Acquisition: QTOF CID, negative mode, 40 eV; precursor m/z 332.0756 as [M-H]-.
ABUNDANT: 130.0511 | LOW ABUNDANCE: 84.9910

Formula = C14H14F3NO5
Fragments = 130.0511 C5H8NO3-
Smiles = FC(F)(F)Oc1ccc(CC(=O)N2CCOC(C(=O)O)C2)cc1
